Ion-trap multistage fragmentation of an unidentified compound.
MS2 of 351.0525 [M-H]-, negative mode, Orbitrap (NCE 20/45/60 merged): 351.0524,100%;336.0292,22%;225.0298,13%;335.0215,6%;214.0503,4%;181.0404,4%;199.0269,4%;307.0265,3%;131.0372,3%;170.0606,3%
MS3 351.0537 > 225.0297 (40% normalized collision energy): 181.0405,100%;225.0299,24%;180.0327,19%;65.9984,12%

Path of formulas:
C19H12ClN2O3- -(C7H7Cl)-> C12H5N2O3-
So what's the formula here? C19H13ClN2O3
Structure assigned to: Antifungal agent 1
Structural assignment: Cn1c2c(c3cc(O)ccc31)C(=O)C(Nc1ccc(Cl)cc1)=CC2=O
